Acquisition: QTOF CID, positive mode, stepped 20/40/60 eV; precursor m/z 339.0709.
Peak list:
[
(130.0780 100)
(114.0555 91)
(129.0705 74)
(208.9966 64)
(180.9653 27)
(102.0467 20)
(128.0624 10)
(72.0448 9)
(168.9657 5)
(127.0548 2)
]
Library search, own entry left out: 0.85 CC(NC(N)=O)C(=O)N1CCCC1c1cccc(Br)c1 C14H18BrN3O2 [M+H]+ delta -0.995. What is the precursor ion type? [M+H]+. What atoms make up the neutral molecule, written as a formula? C15H19BrN2O2. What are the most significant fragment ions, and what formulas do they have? 130.0780 C10H10+; 129.0705 C10H9+; 114.0555 C5H8NO2+. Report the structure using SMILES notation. CC(=O)NCCC(=O)NC1(c2cccc(Br)c2)CCC1.
